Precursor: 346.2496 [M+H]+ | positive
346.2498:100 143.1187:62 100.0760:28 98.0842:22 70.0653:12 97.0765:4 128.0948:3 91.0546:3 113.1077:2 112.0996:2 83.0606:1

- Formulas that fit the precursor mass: C17H32FN3O3 (-1.3 ppm), C20H31N3O2 (+2.0 ppm), C17H35N3O2S (-7.7 ppm), C15H29F2N7 (-8.5 ppm), C25H31N (-9.6 ppm); 15 CHNOPSFCl formulas within 10 ppm
- From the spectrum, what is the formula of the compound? C20H31N3O2
- Precursor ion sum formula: C20H32N3O2+
- Annotate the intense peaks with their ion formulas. 143.1187 C7H15N2O+, 100.0760 C5H10NO+, 98.0842 C5H10N2+
- Note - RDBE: 7
- Proposed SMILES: O=C(CN1CCN(CCO)CC1)NCC1(c2ccccc2)CCCC1
- MS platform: Bruker timsTOF Pro 2
- Energy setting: 20/40/60 eV combined
- Collision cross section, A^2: 184.4
